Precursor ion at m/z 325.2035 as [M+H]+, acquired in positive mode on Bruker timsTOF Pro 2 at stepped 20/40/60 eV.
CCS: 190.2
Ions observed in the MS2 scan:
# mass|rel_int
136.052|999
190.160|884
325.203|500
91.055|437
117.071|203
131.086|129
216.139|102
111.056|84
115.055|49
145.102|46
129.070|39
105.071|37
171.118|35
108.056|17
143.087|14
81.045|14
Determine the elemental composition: C19H24N4O. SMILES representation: Cc1nnccc1NC(=O)N1CCC(CCc2ccccc2)CC1.
